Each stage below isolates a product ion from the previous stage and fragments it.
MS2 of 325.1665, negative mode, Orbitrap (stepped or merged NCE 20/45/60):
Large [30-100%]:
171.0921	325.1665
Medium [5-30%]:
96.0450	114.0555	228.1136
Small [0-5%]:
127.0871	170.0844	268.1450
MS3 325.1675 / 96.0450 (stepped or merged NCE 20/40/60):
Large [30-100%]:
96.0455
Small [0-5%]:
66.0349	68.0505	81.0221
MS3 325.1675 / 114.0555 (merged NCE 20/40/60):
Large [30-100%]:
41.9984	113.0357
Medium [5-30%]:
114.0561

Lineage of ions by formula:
C18H21N4O2-, minus C13H15N3O gives C5H6NO-
adduct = [M-H]-
formula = C18H22N4O2
smiles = Cc1cccc(-c2nc(C(=O)N3CC(=O)N(C)C(C)C3)c(C)[nH]2)c1
